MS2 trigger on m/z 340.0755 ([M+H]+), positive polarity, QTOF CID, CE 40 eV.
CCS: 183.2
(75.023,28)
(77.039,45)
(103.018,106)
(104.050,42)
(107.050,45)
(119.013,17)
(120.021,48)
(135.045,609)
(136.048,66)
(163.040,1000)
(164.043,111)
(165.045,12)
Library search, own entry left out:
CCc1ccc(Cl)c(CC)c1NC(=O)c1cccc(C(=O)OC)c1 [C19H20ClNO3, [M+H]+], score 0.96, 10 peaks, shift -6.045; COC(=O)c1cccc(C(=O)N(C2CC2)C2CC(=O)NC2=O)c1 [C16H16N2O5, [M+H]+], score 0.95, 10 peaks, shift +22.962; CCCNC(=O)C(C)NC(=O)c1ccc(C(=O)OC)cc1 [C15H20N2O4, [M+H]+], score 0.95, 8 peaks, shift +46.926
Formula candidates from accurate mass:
C10H19ClN5O2PS (-1.0 ppm), C17H13N3O3S (+1.4 ppm), C14H11F6NO2 (-3.5 ppm), C15H18NO4PS (-3.5 ppm); 94 CHNOPSFCl formulas within 10 ppm
What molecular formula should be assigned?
C17H13N3O3S
Formula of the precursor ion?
C17H14N3O3S+
Main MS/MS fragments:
163.040 C9H7O3+, 135.045 C8H7O2+, 103.018 C7H3O+
What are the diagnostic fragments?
77.039 = phenyl
Assigned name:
methyl 3-[(5-phenyl-1,3,4-thiadiazol-2-yl)carbamoyl]benzoate
Proposed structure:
COC(=O)c1cccc(C(=O)Nc2nnc(-c3ccccc3)s2)c1
